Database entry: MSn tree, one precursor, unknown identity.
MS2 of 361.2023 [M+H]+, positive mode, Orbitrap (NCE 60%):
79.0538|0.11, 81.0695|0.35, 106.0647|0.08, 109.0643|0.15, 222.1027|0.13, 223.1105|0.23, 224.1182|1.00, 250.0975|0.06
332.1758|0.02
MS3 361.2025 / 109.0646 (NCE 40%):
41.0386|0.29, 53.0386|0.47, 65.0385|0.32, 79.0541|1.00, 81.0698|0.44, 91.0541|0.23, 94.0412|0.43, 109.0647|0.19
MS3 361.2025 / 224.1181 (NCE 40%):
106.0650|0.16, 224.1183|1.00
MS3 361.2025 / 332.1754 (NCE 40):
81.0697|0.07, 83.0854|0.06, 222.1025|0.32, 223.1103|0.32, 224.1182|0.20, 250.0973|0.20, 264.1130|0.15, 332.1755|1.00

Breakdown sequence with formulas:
C22H25N4O+, minus C15H16N4 gives C7H9O+
C22H25N4O+, minus C8H11NO gives C14H14N3+
C22H25N4O+, minus CH3N gives C21H22N3O+
Formula	C22H24N4O
Smiles	Cc1cccn2cc(-c3ccc(NC(=O)C4CC45CCNCC5)cc3)nc12
